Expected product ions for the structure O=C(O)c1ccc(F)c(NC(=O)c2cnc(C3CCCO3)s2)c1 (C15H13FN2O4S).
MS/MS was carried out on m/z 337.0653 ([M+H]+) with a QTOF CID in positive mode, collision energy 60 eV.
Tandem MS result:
below 5%: 86.0069, 126.0366 [C6H8NS+], 111.0272, 122.0052 [C6H4NS+], 111.9854 [C4H2NOS+], 194.0067, 80.0514
5-30%: 98.0064 [C4H4NS+], 138.0370 [C7H8NS+], 97.0111, 105.0585, 110.0059 [C5H4NS+], 112.0219 [C5H6NS+], 78.0347
above 30% of base peak: 123.0136 [C6H5NS+], 136.0219 [C7H6NS+]
